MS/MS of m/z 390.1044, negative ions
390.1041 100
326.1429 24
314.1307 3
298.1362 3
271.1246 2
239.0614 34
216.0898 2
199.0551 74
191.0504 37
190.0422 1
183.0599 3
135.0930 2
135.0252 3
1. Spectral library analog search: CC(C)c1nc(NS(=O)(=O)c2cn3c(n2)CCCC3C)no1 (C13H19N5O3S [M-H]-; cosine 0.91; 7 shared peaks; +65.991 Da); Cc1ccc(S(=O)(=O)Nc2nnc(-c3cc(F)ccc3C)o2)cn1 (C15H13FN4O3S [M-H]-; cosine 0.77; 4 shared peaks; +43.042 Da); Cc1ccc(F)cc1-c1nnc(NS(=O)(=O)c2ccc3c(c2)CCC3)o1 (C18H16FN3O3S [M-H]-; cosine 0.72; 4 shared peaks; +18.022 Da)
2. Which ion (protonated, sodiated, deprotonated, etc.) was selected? [M-H]-
3. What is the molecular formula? C17H18FN5O3S
4. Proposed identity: N-{5-[(4-fluorophenyl)methyl]-1,2,4-oxadiazol-3-yl}-5-methyl-5H,6H,7H,8H-imidazo[1,2-a]pyridine-2-sulfonamide
5. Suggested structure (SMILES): CC1CCCc2nc(S(=O)(=O)Nc3noc(Cc4ccc(F)cc4)n3)cn21
6. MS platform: Bruker timsTOF Pro 2
7. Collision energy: 20 eV
8. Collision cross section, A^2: 195.3
